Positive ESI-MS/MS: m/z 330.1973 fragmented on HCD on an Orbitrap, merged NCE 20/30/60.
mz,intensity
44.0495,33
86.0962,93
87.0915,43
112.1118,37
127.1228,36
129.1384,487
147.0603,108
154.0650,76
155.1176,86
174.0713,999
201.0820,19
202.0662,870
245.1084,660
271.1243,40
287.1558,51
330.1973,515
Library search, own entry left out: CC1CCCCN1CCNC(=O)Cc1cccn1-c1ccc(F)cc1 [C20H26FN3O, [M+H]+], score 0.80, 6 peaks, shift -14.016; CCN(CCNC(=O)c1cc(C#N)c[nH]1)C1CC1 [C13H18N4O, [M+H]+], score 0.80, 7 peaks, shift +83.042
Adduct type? [M+H]+
Molecular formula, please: C19H24FN3O
Composition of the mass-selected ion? C19H25FN3O+
Structure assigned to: 2-[1-(4-FLUOROPHENYL)-1H-PYRROL-2-YL]-1-(4-PROPYLPIPERAZIN-1-YL)ETHAN-1-ONE
Molecular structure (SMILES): CCCN1CCN(C(=O)Cc2cccn2-c2ccc(F)cc2)CC1
